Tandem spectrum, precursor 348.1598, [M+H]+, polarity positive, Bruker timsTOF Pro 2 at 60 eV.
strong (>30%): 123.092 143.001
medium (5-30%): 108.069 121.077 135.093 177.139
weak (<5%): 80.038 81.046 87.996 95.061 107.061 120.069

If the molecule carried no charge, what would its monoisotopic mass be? 347.1513
Ion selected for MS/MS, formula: C17H23ClN5O+
Formula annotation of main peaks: 177.139 C11H17N2+, 143.001 C5H4ClN2O+, 123.092 C7H11N2+, 121.077 C7H9N2+, 108.069 C6H8N2+
Q: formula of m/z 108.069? C6H8N2+
Seeing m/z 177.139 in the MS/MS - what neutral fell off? C6H6ClN3O
MolecularFormula: C17H22ClN5O
Degree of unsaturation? 9
Detected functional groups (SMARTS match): amide; imidazole; pyrazole; aryl chloride
Canonical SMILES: C1N(C(=O)c2nn(C)cc2Cl)C(c2nccn2CC2CC2)C1(C)C
